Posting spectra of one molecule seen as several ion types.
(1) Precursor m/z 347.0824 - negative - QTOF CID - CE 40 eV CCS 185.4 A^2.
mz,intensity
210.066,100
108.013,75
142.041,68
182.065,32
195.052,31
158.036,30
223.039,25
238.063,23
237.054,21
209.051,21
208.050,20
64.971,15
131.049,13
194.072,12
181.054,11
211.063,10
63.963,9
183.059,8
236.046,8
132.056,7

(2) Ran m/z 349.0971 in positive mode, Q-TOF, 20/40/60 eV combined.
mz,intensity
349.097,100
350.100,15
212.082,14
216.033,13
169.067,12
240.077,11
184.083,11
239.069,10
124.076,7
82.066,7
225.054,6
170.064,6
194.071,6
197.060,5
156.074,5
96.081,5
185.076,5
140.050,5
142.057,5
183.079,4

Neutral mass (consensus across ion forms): 348.0897 from 347.0824 as [M-H]-; 348.0898 from 349.0971 as [M+H]+
Question: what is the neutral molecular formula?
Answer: C15H16N4O4S
Question: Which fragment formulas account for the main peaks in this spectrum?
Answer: from the [M-H]- precursor, 238.063 C13H8N3O2-, 210.066 C12H8N3O-, 158.036 C8H4N3O-, 142.041 C8H4N3-, 108.013 C2H6NO2S-
Question: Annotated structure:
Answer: Cc1oc(S(=O)(=O)N(C)C)cc1C(=O)Nc1ccc2c[nH]nc2c1
